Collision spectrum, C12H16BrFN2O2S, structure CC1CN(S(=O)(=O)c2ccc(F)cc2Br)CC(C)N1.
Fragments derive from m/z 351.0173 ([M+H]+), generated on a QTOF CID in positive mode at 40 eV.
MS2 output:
x=70.0665 y=25 "C4H8N+"
x=71.0738 y=22 "C4H9N+"
x=84.0815 y=38 "C5H10N+"
x=99.0925 y=999 "C5H11N2+"
x=113.1087 y=79 "C6H13N2+"
CCS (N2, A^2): 166.0
